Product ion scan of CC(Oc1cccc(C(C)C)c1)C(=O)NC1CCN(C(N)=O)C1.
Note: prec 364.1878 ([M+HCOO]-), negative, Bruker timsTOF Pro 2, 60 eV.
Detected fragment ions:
| Product m/z | INTENSITY | Ion |
| ---: | ---: | ---: |
| 203.156 | 3 | C13H19N2- |
| 201.139 | 7 | C13H17N2- |
| 135.081 | 100 | C9H11O- |
| 134.097 | 16 | C9H12N- |
| 120.058 | 21 | C6H6N3- |
| 119.050 | 29 | C8H7O- |
